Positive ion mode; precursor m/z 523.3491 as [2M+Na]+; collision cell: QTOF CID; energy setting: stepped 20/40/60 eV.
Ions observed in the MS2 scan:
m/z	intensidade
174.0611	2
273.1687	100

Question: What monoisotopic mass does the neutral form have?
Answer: 250.1794
Question: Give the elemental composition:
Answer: C13H22N4O
Question: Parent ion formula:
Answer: C26H44N8NaO2+
Question: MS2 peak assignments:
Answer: 273.1687 C13H22N4NaO+
